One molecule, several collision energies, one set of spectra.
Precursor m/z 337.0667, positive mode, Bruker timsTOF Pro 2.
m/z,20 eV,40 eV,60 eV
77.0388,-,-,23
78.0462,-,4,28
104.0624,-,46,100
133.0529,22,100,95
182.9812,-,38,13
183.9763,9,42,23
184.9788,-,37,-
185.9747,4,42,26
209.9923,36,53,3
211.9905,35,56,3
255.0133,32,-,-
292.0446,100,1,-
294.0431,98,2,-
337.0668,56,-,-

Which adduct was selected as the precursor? [M+H]+. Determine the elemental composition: C14H17BrN4O. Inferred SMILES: Cc1cnn(CCNC(C(N)=O)c2ccc(Br)cc2)c1. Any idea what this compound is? 2-(4-bromophenyl)-2-{[2-(4-methyl-1H-pyrazol-1-yl)ethyl]amino}acetamide.
